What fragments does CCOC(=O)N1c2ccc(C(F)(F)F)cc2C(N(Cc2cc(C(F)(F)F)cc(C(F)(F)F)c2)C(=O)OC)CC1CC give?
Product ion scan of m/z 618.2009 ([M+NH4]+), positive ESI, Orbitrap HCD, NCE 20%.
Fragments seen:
300.1211 999 C15H17F3NO2+
228.0993 58 C12H13F3N+
272.0899 48
254.0790 34 C13H11F3NO+
309.1851 32
256.1307 29 C14H17F3N+
258.0732 24 C12H11F3NO2+
310.1894 21
